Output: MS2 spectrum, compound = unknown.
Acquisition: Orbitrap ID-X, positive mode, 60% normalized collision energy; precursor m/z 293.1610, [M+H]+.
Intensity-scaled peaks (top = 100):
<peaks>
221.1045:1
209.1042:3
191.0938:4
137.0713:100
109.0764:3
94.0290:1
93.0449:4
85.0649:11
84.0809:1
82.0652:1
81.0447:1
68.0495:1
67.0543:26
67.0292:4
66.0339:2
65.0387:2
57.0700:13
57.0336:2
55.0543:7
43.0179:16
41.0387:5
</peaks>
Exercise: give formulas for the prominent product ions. 85.0649 C5H9O+; 67.0543 C5H7+; 57.0700 C4H9+; 55.0543 C4H7+; 43.0179 C2H3O+; 41.0387 C3H5+
Key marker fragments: 57.0700 = butyl cation
Anyone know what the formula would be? C14H20N4O3
IHD? 7
2D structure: c1(C(=O)NCC2CCCO2)cc(N2CCOCC2)ncn1
